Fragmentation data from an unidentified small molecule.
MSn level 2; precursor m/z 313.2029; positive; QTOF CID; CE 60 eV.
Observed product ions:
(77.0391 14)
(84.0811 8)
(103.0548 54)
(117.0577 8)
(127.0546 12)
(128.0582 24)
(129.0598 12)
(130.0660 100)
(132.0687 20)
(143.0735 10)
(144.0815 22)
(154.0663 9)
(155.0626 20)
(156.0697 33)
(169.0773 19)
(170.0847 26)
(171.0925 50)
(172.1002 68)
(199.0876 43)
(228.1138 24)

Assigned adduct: [M+H]+. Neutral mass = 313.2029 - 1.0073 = 312.1956 Da.
How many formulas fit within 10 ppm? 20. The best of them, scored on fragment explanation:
C18H24N4O +2.0 ppm, 94%
C8H22F2N10O +3.2 ppm, 57%
C11H21FN10 +6.9 ppm, 75%
Only C18H24N4O explains m/z 155.0626, assigning it to C10H7N2+; C11H21FN10 does not.
Best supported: C18H24N4O, mass error +2.0 ppm, RDBE 9.
Sub-formulas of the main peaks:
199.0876 C12H11N2O+, loss of C6H14N2
172.1002 C11H12N2+, loss of C7H13N2O
171.0925 C11H11N2+, loss of C7H14N2O
156.0697 C10H8N2+, loss of C8H17N2O
130.0660 C9H8N+, loss of C9H17N3O
Best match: Cc1cc(C)n(-c2ccc(C(=O)N3CCNC(C)(C)C3)cc2)n1 [C18H24N4O]
